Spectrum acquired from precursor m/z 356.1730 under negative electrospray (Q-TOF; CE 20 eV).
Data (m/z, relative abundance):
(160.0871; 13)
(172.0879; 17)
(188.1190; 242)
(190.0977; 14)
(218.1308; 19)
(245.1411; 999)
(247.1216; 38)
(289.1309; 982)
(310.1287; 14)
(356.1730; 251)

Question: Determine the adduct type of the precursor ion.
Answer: [M-H]-
Question: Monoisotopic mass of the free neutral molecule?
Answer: 357.1801
Question: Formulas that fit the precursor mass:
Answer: C18H23N5O3 (+0.5 ppm), C14H29ClFN3O4 (-7.8 ppm), C10H24FN7O6 (+8.6 ppm), C13H21F2N9O (-9.6 ppm); 45 CHNOPSFCl formulas within 10 ppm
Question: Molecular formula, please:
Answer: C18H23N5O3
Question: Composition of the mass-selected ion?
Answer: C18H22N5O3-
Question: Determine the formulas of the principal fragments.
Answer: 289.1309 C14H17N4O3-, 245.1411 C13H17N4O-, 188.1190 C11H14N3-
Question: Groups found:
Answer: amide; lactam; pyrazole
Question: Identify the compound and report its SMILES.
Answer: c1c(C2C(CNC(=O)c3conc3C3CC3)CCC(=O)N2C)cnn1C
